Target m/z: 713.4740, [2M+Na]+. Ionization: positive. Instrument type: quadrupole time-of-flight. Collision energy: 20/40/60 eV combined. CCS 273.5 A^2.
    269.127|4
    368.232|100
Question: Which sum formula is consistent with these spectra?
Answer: C20H31N3O2
Question: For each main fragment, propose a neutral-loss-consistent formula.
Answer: 368.232 C20H31N3NaO2+; 269.127 C14H18N2NaO2+
Question: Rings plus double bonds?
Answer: 7
Question: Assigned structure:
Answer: C1CCCC(NC(=O)NCCC(=O)NC(C)c2ccc(CC)cc2)C1
